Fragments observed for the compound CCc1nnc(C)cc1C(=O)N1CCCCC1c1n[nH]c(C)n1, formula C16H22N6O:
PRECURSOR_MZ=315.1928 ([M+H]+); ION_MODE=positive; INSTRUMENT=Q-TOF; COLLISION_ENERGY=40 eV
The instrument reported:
77.040	47
84.082	14
91.055	33
93.071	31
121.077	24
123.093	53
137.083	21
149.072	97
150.104	31
151.088	91
165.114	100
315.193	29
